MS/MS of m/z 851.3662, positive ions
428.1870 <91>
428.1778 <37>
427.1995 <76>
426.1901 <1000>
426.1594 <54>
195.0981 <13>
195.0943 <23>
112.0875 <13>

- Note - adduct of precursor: [2M+H]+
- Determine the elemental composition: C20H31N3O3S2
- Which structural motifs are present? amide, sulfone, tertiary amine, piperazine, thiophene
- Canonical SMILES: O=C(CN1CCN(Cc2ccsc2)CC1)N(C1CCCC1)C1CCS(=O)(=O)C1
- Instrument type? Bruker timsTOF Pro 2
- CE: 40 eV
